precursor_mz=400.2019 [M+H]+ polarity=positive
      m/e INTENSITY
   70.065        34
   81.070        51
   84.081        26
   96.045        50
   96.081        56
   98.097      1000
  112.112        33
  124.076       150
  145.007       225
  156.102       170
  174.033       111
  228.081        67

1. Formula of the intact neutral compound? C17H29N5O4S
2. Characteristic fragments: 84.081 = tetrahydropyridinium (piperidine type)
3. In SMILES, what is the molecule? COC1(C)CCCN(C(=O)NC2CCN(S(=O)(=O)c3cnn(C)c3)CC2)C1
4. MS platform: Bruker timsTOF Pro 2
5. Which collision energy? 40 eV
6. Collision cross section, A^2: 193.1
